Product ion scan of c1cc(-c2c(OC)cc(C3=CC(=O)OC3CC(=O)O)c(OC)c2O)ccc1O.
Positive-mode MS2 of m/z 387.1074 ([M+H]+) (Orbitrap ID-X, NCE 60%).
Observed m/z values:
Abundant: [184.052 [C12H8O2+], 210.068 [C14H10O2+], 215.034 [C12H7O4+], 222.068 [C15H10O2+], 227.070 [C14H11O3+], 237.055 [C15H9O3+], 238.063 [C15H10O3+], 256.073 [C15H12O4+]]
